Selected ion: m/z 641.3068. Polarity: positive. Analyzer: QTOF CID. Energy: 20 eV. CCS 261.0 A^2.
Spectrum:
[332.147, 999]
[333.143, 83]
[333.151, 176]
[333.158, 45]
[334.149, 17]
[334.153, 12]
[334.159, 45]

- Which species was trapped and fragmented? [2M+Na]+
- Neutral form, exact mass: 309.1590
- Write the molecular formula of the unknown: C17H19N5O
- Which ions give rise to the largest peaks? 332.147 C17H19N5NaO+
- Sum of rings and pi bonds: 11
